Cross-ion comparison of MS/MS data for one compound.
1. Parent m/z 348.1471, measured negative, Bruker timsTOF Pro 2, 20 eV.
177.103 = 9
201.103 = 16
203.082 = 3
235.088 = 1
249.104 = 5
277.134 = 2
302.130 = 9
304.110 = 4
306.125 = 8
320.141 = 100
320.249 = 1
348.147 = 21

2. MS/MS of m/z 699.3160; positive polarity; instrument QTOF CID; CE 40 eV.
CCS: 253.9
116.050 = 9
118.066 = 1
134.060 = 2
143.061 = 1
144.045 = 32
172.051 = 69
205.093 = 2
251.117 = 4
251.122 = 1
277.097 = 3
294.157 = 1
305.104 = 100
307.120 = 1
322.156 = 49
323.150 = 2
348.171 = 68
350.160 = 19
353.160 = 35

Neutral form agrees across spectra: 349.1544 from 348.1471 as [M-H]-, 349.1544 from 699.3160 as [2M+H]+.
{"formula": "C19H19N5O2", "fragments": "from the [M-H]- precursor, 249.104 C16H13N2O-, 203.082 C11H11N2O2-, 177.103 C10H13N2O-", "smiles": "CCNC(=O)c1ccc(NC(=O)c2ccccc2-n2ccnn2)c(C)c1"}
